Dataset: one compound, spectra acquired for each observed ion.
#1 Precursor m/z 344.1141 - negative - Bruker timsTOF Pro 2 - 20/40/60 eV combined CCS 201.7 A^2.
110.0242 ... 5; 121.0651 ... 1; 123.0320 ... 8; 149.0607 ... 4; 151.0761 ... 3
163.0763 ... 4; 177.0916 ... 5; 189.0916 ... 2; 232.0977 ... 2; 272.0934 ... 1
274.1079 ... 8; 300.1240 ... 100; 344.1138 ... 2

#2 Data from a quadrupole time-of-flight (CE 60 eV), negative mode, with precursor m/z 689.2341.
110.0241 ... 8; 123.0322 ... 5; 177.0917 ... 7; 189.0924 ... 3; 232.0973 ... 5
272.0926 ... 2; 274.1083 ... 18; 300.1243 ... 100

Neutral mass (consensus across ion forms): 345.1214 from 344.1141 as [M-H]-; 345.1207 from 689.2341 as [2M-H]-
1. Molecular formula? C18H19NO6
2. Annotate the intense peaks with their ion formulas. from the [M-H]- precursor, 300.1240 C17H18NO4-, 274.1079 C15H16NO4-, 177.0916 C11H13O2-, 149.0607 C9H9O2-, 110.0242 C5H4NO2-
3. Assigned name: 5-{[2-(2,3-dihydro-1,4-benzodioxin-6-yl)-2-methylpropyl]carbamoyl}furan-2-carboxylic acid
4. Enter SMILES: CC(C)(CNC(=O)c1ccc(C(=O)O)o1)c1ccc2c(c1)OCCO2
